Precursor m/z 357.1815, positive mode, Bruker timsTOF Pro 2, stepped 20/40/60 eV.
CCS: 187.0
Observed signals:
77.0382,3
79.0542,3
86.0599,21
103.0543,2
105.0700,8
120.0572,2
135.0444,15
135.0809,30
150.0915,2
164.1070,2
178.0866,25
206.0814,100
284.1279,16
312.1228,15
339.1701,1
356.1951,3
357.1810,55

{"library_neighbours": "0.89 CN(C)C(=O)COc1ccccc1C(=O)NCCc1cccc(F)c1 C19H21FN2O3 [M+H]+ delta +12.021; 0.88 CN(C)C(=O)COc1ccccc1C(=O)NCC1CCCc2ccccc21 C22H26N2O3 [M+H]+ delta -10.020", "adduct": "[M+H]+", "candidate_formulas": "C13H24N8O2S (-0.2 ppm), C11H26FN6O4P (+1.4 ppm), C20H24N2O4 (+1.7 ppm), C23H23F3 (-2.7 ppm), C13H29FN4O2S2 (+7.4 ppm); 61 CHNOPSFCl formulas within 10 ppm", "formula": "C20H24N2O4", "fragments": "284.1279 C17H18NO3+, 206.0814 C11H12NO3+, 178.0866 C10H12NO2+, 135.0809 C9H11O+, 86.0599 C4H8NO+", "diagnostic_ions": "77.0382 = phenyl", "smiles": "O=C(NCCc1ccccc1OC)c1ccccc1OCC(=O)N(C)C"}
